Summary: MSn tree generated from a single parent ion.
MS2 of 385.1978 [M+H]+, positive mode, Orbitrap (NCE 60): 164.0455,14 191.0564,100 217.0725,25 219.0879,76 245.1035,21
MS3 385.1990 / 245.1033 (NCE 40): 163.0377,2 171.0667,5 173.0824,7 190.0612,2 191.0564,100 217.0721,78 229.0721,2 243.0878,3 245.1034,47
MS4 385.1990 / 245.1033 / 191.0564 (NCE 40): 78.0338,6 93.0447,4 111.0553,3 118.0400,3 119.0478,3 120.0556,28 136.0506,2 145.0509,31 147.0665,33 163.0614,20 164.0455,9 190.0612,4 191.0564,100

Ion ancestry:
C19H25N6O3+, minus C7H12N2O gives C12H13N4O2+, minus C4H6 gives C8H7N4O2+
Which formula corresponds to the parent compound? C19H24N6O3
What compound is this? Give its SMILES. C(=O)(O)c1cnc2c(c1)nc(N1CCC(c3nc(C(C)C)no3)CC1)n2CC
